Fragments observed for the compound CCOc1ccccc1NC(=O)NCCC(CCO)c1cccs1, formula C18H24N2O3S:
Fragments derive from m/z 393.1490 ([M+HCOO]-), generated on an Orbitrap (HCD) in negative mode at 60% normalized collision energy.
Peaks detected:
44.9977 <100>
108.0448 <16> = C6H6NO-
41.9980 <6> = CNO-
107.0370 <5> = C6H5NO-
